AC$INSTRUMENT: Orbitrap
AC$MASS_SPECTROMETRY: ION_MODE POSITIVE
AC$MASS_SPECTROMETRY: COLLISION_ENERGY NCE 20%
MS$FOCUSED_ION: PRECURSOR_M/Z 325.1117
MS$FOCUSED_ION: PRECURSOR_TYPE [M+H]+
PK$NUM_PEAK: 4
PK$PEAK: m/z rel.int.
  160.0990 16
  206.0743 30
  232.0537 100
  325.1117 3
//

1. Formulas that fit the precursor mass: C17H16N4OS (-0.2 ppm), C9H17F5N4OS (+0.3 ppm), C16H20O5S (+3.9 ppm); 30 CHNOPSFCl formulas within 5 ppm
2. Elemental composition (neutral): C17H16N4OS
3. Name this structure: N-phenyl-N'-{2-[2-(2-pyridinyl)-1,3-thiazol-4-yl]ethyl}urea
4. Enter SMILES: O=C(NCCc1csc(-c2ccccn2)n1)Nc1ccccc1
